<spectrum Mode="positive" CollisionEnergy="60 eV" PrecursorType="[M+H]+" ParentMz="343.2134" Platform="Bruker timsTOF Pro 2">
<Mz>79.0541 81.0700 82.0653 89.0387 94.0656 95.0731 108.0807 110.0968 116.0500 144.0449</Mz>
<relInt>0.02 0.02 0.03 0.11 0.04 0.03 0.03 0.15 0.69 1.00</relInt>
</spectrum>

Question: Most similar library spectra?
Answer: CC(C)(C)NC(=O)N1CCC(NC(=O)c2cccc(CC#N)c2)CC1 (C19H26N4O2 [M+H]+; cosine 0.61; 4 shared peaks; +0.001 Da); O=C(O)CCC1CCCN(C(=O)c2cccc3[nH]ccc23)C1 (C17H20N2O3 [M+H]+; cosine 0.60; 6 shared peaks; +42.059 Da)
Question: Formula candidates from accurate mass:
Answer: C10H28FN8O2P (+1.3 ppm), C19H26N4O2 (+1.6 ppm), C12H23FN10O (+6.1 ppm); 33 CHNOPSFCl formulas within 10 ppm
Question: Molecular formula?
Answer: C19H26N4O2
Question: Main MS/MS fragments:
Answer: 144.0449 C9H6NO+, 116.0500 C8H6N+, 110.0968 C7H12N+, 108.0807 C7H10N+, 95.0731 C6H9N+, 94.0656 C6H8N+, 89.0387 C7H5+, 82.0653 C5H8N+
Question: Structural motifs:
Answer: amide, tertiary amine, nitrile, benzene ring, piperidine
Question: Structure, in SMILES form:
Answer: CN(C)C(=O)CN1CCC(CNC(=O)c2cccc(CC#N)c2)CC1
